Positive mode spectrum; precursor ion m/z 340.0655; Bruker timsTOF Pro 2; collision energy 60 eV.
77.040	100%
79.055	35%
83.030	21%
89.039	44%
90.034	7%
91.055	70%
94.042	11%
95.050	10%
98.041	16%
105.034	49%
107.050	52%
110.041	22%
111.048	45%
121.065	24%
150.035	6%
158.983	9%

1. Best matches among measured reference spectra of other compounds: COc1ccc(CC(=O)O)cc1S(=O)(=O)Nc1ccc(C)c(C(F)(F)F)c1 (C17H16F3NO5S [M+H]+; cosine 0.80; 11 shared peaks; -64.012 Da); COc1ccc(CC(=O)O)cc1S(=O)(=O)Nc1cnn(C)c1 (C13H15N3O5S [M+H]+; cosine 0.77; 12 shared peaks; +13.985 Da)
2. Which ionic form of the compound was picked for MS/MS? [M+H]+
3. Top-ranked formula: C15H14FNO5S
4. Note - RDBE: 9
5. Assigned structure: COc1ccc(CC(=O)O)cc1S(=O)(=O)Nc1cccc(F)c1
6. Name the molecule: 2-{3-[(3-fluorophenyl)sulfamoyl]-4-methoxyphenyl}acetic acid
